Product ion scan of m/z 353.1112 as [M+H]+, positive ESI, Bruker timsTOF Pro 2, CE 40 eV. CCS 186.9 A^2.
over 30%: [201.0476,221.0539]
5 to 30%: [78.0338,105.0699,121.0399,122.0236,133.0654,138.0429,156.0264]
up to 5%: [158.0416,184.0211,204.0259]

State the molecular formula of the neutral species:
C17H15F3N2O3
Structure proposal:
C(F)(F)(F)COc1ccc(C(=O)NC2CCOc3ccccc32)cn1
